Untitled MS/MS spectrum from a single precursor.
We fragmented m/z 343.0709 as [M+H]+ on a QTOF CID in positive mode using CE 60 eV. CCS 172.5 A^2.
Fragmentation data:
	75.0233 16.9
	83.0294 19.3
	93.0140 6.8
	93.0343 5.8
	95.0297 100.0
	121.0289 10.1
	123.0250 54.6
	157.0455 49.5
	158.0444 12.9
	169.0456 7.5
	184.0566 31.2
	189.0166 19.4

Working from [M+H]+: M = 343.0709 - 1.0073 = 342.0636 Da.
Accurate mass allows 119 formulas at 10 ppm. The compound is C15H10F4N2O3 (+2.5 ppm, 10 rings plus double bonds).
Main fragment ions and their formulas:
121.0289 C7H5O2+, loss of C8H6F4N2O
95.0297 C6H4F+, loss of C9H7F3N2O3
93.0140 C6H2F+, loss of C9H9F3N2O3
75.0233 C6H3+, loss of C9H8F4N2O3
These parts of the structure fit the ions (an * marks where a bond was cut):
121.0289 *Oc1ccccc1C(*)=O
95.0297 *c1ccc(F)c(*)c1
93.0140 *c1ccc(F)c(*)c1
75.0233 *c1ccccc1*
Structure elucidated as NC(=O)c1cc(NC(=O)c2ccccc2OC(F)(F)F)ccc1F; its formula is C15H10F4N2O3.
